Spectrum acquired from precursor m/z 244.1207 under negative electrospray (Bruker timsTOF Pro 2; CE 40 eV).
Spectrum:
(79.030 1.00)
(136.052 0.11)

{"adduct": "[M-H]-", "formula": "C12H15N5O", "fragments": "136.052 C6H6N3O-; 79.030 C4H3N2-", "groups": "amide; pyrazole", "smiles": "c1(C)c(NC(=O)c2ccnnc2)c(C)nn1CC"}
